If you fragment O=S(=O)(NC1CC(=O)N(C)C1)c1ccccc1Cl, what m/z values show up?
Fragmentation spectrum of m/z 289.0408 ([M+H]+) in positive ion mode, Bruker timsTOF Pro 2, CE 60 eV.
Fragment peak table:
70.065 145
73.008 22
74.015 196
74.019 26
75.023 839
84.984 66
98.061 497
111.000 999
139.007 38
Ion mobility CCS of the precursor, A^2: 156.8
